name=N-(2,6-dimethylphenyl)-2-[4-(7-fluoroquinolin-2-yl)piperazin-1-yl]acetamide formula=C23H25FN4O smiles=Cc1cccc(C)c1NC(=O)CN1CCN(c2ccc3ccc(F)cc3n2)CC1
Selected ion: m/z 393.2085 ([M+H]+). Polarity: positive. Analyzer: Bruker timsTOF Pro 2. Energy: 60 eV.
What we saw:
# +++ (> 30 %)
146.0407 189.0829 215.0988
# ++ (5–30 %)
126.0345 134.0972 162.0720 163.0684 187.0677
# + (≤ 5 %)
80.0502 82.0661 172.0564 175.0677 199.0681 200.0748
